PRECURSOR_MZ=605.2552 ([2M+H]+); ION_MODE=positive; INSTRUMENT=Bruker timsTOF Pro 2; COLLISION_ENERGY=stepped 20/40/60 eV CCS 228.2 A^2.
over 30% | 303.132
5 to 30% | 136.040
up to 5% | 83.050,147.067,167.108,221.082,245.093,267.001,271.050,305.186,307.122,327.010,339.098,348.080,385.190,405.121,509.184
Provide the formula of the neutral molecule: C14H17F3N2O2. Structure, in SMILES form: O=C(c1conc1C1CC1)N1CCCC(CC(F)(F)F)C1.
